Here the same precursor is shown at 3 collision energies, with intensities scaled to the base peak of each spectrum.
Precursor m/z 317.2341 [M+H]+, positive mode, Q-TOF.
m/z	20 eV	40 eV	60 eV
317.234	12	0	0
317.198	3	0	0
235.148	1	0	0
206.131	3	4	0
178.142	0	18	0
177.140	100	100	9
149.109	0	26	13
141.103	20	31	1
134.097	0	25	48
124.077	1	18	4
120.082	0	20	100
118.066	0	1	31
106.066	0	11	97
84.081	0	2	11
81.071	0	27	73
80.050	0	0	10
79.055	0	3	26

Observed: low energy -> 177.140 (C11H17N2+) base peak; high energy -> 120.082 (C8H10N+) base peak.
Question: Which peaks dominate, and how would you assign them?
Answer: 177.140 C11H17N2+; 149.109 C9H13N2+; 141.103 C7H13N2O+; 134.097 C9H12N+; 124.077 C7H10NO+; 120.082 C8H10N+; 118.066 C8H8N+; 106.066 C7H8N+
Question: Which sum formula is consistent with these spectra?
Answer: C18H28N4O
Question: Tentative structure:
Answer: NCC1CCC(NC(=O)N2CCCN(c3ccccc3)CC2)C1
